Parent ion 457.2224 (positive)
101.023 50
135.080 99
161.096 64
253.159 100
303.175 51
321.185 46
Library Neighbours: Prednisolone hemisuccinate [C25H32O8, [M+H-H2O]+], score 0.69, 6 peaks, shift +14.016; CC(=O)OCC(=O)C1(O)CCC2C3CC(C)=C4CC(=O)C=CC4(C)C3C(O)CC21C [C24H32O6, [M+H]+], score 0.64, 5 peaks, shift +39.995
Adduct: [M+H-H2O]+
Candidate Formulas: C22H31ClN8O2 (-0.3 ppm), C26H34O8 (+0.7 ppm), C20H36F2O10 (-4.1 ppm); 99 CHNOPSFCl formulas within 5 ppm
Formula: C26H34O8
Class: Lipids and lipid-like molecules > Steroids and steroid derivatives > Pregnane steroids
Smiles: C12C(O)CC3(C)C(CCC3(O)C(=O)COC(=O)CCC(=O)O)C1CC(C)C1=CC(=O)C=CC12C
Name: Methylprednisolone hemisuccinate
Instrument: Orbitrap ID-X
Collision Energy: NCE 20%
